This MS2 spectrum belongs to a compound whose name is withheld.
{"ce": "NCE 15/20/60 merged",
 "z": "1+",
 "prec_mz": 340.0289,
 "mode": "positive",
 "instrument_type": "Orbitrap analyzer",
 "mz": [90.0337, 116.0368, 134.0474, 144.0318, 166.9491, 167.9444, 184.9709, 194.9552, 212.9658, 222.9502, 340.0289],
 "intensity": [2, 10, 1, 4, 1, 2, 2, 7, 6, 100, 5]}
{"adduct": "[M+H]+", "neutral_mass": "339.0219", "precursor_ion": "C13H15BrN3O3+", "fragments": "222.9502 C8H4BrN2O+, 194.9552 C7H4BrN2+, 116.0368 C7H4N2+", "formula": "C13H14BrN3O3", "rdbe": "8", "groups": "amide; pyridine; pyrazole; aryl bromide", "smiles": "O=C(NCC1COCCO1)c1cnn2cccc(Br)c12"}
